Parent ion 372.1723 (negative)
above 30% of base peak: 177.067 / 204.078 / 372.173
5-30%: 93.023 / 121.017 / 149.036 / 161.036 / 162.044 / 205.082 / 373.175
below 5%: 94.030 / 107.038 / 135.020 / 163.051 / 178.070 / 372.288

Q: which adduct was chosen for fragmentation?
[M-H]-
Which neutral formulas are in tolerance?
C17H29Cl2N5 (-1.1 ppm), C23H23N3O2 (+1.5 ppm), C15H24F5N3O2 (+1.9 ppm), C10H28ClN9O2S (+5.5 ppm), C21H22F3N3 (+8.0 ppm); 68 CHNOPSFCl formulas within 10 ppm
Molecular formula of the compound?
C23H23N3O2
Top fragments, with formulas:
204.078 C10H10N3O2-, 177.067 C9H9N2O2-, 149.036 C7H5N2O2-
IHD?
14
Canonical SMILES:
O=C(c1ccc(O)nc1)N1CCN(C(c2ccccc2)c2ccccc2)CC1
Which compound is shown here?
5-[4-(diphenylmethyl)piperazine-1-carbonyl]pyridin-2-ol
Which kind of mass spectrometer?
Bruker timsTOF Pro 2
Which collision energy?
stepped 20/40/60 eV
Collision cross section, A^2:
207.3
